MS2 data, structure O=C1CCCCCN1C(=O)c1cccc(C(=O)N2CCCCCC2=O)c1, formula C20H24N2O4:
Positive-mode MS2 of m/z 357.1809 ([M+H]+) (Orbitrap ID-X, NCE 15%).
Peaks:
peak(244.097, 100) peak(262.107, 20) peak(357.180, 14) peak(96.081, 6)
